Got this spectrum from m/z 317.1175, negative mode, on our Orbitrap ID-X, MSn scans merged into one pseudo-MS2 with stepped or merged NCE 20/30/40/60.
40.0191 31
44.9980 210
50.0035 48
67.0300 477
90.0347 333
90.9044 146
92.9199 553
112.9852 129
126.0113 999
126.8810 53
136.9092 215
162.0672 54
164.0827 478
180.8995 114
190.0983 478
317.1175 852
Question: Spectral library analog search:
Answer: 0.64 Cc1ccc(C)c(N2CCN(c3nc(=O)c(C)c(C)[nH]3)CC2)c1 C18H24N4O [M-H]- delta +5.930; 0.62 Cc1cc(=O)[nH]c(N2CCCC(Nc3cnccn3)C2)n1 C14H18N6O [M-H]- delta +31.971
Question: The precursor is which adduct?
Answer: [M-H]-
Question: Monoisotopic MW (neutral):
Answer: 318.1247
Question: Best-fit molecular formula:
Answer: C16H19ClN4O
Question: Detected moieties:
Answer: aniline nitrogen; benzene ring; piperazine; pyrimidine; aryl chloride
Question: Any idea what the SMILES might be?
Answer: CCc1cc(=O)nc(N2CCN(c3ccccc3Cl)CC2)[nH]1
